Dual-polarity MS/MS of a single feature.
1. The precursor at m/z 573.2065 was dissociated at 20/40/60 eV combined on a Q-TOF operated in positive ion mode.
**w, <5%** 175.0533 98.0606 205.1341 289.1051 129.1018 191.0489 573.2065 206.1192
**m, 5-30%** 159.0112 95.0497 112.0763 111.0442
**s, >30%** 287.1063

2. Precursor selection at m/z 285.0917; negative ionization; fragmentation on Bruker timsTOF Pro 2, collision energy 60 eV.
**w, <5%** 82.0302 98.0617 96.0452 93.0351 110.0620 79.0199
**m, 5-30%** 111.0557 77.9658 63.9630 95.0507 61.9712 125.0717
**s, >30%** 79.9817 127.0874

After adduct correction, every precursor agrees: 286.0996 from 573.2065 as [2M+H]+, 286.0990 from 285.0917 as [M-H]-.
1. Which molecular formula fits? C12H18N2O4S
2. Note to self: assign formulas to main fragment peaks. from the [M-H]- precursor, 127.0874 C6H11N2O-; 111.0557 C5H7N2O-; 79.9817 H2NO2S-; 77.9658 NO2S-; 63.9630 O2S-
3. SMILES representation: Cc1cc(S(=O)(=O)NCC2(C)CCC(=O)N2)c(C)o1
